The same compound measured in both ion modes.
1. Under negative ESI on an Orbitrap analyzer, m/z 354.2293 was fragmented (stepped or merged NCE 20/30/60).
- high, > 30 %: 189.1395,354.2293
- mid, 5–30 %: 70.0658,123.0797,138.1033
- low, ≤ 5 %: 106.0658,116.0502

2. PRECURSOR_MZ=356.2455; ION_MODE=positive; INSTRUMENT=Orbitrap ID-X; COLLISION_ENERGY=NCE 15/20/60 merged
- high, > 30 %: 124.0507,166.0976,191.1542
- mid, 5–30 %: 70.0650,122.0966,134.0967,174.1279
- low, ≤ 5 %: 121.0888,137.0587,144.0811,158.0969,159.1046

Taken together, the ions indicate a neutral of 355.2366 from 354.2293 as [M-H]-, 355.2382 from 356.2455 as [M+H]+.
{"formula": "C20H29N5O", "fragments": "from the [M+H]+ precursor, 191.1542 C12H19N2+; 166.0976 C8H12N3O+; 134.0967 C9H12N+; 124.0507 C5H6N3O+; 70.0650 C4H8N+", "smiles": "CCCc1cc(NC(=O)N2Cc3ccccc3N(C)CC2CC)n(C)n1"}
